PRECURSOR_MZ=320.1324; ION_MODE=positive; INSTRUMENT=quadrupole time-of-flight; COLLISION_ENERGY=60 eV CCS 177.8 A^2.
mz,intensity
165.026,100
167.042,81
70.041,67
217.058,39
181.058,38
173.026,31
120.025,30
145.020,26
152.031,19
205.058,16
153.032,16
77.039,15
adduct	[M+H]+
formula	C15H15F2N5O
smiles	N#Cc1cc(F)c(N2CCCC(O)(Cn3ccnn3)C2)c(F)c1
name	3,5-difluoro-4-{3-hydroxy-3-[(1H-1,2,3-triazol-1-yl)methyl]piperidin-1-yl}benzonitrile
